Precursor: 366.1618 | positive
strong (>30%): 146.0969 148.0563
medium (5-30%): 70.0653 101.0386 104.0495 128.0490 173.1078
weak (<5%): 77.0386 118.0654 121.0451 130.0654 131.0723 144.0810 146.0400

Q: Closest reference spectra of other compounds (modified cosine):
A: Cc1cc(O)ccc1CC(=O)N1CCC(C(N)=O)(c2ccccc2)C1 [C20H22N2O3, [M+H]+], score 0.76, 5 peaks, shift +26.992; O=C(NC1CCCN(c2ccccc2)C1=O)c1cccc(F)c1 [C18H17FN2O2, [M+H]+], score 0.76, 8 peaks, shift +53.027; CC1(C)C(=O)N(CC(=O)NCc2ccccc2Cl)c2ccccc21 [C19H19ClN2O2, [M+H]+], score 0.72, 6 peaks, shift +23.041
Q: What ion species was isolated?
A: [M+H]+
Q: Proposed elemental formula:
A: C21H20FN3O2
Q: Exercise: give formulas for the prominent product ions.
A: 173.1078 C11H13N2+; 148.0563 C9H7FN+; 146.0969 C10H12N+; 104.0495 C7H6N+; 70.0653 C4H8N+
Q: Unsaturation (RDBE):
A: 13
Q: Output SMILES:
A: O=C(Cc1c[nH]c2ccc(F)cc12)NC1CCCN(c2ccccc2)C1=O
Q: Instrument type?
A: Bruker timsTOF Pro 2
Q: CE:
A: 60 eV
Q: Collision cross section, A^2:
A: 185.0
